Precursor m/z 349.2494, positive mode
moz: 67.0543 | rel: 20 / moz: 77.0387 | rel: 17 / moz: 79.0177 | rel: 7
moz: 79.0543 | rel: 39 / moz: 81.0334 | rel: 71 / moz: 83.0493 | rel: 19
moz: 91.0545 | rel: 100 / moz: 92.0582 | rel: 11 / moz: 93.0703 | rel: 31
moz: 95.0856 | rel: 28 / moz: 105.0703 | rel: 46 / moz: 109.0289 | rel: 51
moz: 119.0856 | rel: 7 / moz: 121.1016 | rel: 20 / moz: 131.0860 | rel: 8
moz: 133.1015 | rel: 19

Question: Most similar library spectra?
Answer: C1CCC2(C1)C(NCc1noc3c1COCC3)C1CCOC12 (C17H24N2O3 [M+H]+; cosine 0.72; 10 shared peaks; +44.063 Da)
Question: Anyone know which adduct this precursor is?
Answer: [M+H]+
Question: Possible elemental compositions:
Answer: C20H32N2O3 (+2.4 ppm), C18H29FN6 (-4.7 ppm), C13H29FN8O2 (+6.8 ppm), C15H30F2N6O (-8.0 ppm); 17 CHNOPSFCl formulas within 10 ppm
Question: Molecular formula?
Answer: C20H32N2O3
Question: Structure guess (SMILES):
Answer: CCN(CC)Cc1ccc(C(=O)NCC2CCC3(CCCCC3)O2)o1
Question: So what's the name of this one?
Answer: 5-[(diethylamino)methyl]-N-({1-oxaspiro[4.5]decan-2-yl}methyl)furan-2-carboxamide
Question: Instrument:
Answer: Bruker timsTOF Pro 2
Question: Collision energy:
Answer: 60 eV
Question: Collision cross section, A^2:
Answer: 197.1
